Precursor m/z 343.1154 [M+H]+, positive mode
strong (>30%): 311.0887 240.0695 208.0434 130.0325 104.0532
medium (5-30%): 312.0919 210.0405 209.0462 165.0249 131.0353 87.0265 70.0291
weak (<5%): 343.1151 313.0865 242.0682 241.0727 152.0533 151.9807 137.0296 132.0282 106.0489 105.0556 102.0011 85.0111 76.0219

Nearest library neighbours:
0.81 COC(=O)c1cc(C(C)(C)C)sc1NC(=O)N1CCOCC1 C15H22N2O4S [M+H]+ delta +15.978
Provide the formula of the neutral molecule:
C15H22N2O3S2
Annotate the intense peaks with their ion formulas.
208.0434 C10H10NO2S+; 130.0325 C5H8NOS+; 104.0532 C4H10NS+
How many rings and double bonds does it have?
6
Structural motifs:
ester; methoxy; urea; thioether; thiophene
Exam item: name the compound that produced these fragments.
methyl 5-tert-butyl-2-[(thiomorpholine-4-carbonyl)amino]thiophene-3-carboxylate
Structural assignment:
COC(=O)c1cc(C(C)(C)C)sc1NC(=O)N1CCSCC1
MS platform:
Bruker timsTOF Pro 2
Which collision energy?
stepped 20/40/60 eV
Collision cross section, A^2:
184.8
